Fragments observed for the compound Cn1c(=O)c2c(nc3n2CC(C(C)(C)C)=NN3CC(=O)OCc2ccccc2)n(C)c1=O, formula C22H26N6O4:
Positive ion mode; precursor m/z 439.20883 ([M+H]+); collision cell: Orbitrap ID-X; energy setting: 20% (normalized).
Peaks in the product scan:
439.20877 : 40 <C22H27N6O4+>
356.13483 : 7 <C17H18N5O4+>
348.15384 : 9 <C15H20N6O4+>
347.14600 : 7 <C15H19N6O4+>
249.13454 : 17
193.07201 : 6 <C8H9N4O2+>
91.05397 : 100 <C7H7+>
